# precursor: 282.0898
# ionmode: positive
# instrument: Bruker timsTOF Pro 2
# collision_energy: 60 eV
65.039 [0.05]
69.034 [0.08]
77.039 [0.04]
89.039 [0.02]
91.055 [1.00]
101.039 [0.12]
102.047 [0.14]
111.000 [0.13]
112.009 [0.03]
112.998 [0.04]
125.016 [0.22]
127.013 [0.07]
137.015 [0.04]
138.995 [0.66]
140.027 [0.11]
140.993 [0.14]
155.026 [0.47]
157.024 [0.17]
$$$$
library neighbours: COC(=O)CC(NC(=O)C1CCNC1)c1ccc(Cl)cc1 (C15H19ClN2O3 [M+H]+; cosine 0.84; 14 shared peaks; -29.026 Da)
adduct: [M+H]+
neutral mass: 281.0819
formula: C14H16ClNO3
smiles: COC(=O)CC(NC(=O)C1CC1)c1ccc(Cl)cc1
name: methyl 3-(4-chlorophenyl)-3-(cyclopropylformamido)propanoate
